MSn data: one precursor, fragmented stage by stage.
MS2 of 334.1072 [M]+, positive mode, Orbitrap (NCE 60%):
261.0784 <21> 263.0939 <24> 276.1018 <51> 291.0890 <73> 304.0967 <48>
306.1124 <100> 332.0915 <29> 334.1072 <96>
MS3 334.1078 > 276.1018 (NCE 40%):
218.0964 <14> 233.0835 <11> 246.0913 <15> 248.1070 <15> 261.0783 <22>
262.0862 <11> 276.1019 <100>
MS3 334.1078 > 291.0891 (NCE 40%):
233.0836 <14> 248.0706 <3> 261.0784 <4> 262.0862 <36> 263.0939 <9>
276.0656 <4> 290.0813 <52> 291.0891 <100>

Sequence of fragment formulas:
C20H16NO4+ -(C2H2O2)-> C18H14NO2+
C20H16NO4+ -(C2H3O)-> C18H13NO3+
Molecular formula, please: C20H16NO4+. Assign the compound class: Alkaloids and derivatives / Protoberberine alkaloids and derivatives. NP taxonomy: Alkaloids > Tyrosine alkaloids > Protoberberine alkaloids. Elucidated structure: Cc1c2[n+](cc3c4c(ccc13)OCO4)CCc1cc3c(cc1-2)OCO3. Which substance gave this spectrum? Corysamine. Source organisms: Stylophorum lasiocarpum, Stylophorum diphyllum, Corydalis solida, Corydalis nobilis.
